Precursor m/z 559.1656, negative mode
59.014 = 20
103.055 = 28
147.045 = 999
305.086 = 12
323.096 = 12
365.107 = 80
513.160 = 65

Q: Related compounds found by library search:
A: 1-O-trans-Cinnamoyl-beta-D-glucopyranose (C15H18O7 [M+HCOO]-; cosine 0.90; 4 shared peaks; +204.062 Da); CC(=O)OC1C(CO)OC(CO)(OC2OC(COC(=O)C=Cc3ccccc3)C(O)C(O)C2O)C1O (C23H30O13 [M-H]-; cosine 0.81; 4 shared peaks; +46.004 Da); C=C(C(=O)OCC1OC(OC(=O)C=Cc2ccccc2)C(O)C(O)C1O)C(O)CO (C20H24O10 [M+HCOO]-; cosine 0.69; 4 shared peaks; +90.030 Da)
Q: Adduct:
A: [M+HCOO]-
Q: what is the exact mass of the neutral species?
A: 514.1686
Q: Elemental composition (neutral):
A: C23H30O13
Q: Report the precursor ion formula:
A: C24H31O15-
Q: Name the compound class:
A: Cinnamic acids and derivatives / Cinnamic acid esters
Q: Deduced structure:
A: O1C(CO)C(OC(=O)C=Cc2ccccc2)C(O)C1(CO)OC1OC(COC(C)=O)C(O)C(O)C1O
Q: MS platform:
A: Orbitrap ID-X
Q: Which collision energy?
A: NCE 15/20/60 merged
